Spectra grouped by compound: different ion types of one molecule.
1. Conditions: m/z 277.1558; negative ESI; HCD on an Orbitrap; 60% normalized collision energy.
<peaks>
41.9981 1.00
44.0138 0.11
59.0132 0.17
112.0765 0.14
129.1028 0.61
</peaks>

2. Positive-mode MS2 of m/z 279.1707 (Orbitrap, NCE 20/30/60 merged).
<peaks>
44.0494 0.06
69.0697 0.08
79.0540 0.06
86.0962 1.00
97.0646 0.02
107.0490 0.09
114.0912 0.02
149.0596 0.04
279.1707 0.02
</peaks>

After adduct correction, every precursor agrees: 278.1631 from 277.1558 as [M-H]-; 278.1634 from 279.1707 as [M+H]+.
Which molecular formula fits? C15H22N2O3
Product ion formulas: from the [M-H]- precursor, 129.1028 C6H13N2O-, 112.0765 C6H10NO-, 59.0132 C2H3O2-, 44.0138 CH2NO-, 41.9981 CNO-
Annotated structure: CCC(N)(CC)C(=O)NC(CC(=O)O)c1ccccc1
Compound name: 3-(2-amino-2-ethylbutanamido)-3-phenylpropanoic acid
